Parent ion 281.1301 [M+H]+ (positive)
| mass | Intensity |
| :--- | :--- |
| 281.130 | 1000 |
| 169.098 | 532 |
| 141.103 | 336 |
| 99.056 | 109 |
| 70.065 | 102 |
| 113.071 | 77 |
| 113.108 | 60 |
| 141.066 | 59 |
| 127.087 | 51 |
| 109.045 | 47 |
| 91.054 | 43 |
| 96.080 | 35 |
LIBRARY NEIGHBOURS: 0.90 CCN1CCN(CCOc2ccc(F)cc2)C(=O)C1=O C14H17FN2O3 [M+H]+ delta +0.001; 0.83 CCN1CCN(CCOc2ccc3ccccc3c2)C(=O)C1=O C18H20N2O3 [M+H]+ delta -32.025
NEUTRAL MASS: 280.1223
FORMULA: C14H17FN2O3
FRAGMENTS: 141.103 C7H13N2O+, 113.108 C6H13N2+, 113.071 C5H9N2O+, 99.056 C4H7N2O+, 70.065 C4H8N+
SMILES: CCN1CCN(CCOc2ccccc2F)C(=O)C1=O
INSTRUMENT: Bruker timsTOF Pro 2
COLLISION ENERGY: 20/40/60 eV combined
CCS: 159.3
